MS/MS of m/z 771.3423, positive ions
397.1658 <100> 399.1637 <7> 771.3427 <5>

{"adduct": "[2M+Na]+", "formula": "C21H27ClN2O2", "instrument": "Bruker timsTOF Pro 2", "collision_energy": "20/40/60 eV combined", "ccs": "283.2"}
